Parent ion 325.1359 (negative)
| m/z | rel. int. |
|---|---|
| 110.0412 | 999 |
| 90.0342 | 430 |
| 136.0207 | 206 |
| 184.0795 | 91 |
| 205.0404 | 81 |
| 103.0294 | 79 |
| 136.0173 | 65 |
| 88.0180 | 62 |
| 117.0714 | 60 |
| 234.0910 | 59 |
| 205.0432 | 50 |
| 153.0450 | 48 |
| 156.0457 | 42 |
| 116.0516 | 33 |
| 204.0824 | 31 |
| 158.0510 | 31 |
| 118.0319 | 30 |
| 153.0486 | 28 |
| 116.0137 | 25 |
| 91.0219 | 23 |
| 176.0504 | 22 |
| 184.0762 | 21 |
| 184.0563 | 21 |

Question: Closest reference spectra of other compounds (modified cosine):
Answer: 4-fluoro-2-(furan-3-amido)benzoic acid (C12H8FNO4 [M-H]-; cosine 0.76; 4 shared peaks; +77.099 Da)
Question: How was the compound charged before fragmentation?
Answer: [M-H]-
Question: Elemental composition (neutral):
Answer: C19H19FN2O2
Question: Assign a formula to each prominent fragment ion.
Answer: 234.0910 C16H12NO-; 205.0432 C10H6FN2O2-; 136.0207 C7H3FNO-; 117.0714 C9H9-; 110.0412 C6H5FN-; 103.0294 C6H3N2-; 90.0342 C6H4N-; 88.0180 C6H2N-
Question: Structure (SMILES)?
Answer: NC(=O)c1cc(NC(=O)C2(Cc3ccccc3)CCC2)ccc1F
Question: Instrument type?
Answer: Bruker timsTOF Pro 2
Question: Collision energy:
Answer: 60 eV
Question: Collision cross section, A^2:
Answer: 180.7
